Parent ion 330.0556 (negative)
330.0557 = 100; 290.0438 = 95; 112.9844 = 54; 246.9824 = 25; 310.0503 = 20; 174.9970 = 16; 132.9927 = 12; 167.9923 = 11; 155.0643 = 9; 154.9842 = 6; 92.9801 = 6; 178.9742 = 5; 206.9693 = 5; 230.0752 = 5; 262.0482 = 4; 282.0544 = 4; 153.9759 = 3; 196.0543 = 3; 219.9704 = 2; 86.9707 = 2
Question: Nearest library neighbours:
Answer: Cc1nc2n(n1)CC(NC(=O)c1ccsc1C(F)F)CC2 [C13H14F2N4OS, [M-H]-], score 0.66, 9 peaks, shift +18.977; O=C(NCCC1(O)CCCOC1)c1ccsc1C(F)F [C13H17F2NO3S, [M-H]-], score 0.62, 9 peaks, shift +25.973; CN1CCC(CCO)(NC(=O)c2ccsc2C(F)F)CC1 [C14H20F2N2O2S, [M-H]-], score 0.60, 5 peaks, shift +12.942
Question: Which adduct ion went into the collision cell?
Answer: [M-H]-
Question: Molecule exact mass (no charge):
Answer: 331.0625
Question: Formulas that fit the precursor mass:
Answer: C13H15F2N3OS2 (+1.3 ppm), C16H6FN7O (+3.3 ppm), C17H14ClNO4 (+5.3 ppm), C9H18ClN3O6S (+7.2 ppm); 80 CHNOPSFCl formulas within 10 ppm
Question: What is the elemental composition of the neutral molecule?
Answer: C13H15F2N3OS2
Question: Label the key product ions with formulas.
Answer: 310.0503 C13H13FN3OS2-, 290.0438 C13H12N3OS2-, 206.9693 C8H3N2OS2-, 167.9923 C7H3FNOS-, 155.0643 C7H11N2S-, 154.9842 C6H2FNOS-, 132.9927 C5H3F2S-, 92.9801 C5HS-
Question: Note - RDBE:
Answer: 7
Question: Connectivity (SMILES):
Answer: CC(C)(C)c1nnc(CNC(=O)c2ccsc2C(F)F)s1
Question: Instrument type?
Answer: Bruker timsTOF Pro 2
Question: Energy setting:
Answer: 20/40/60 eV combined
Question: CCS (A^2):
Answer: 177.3
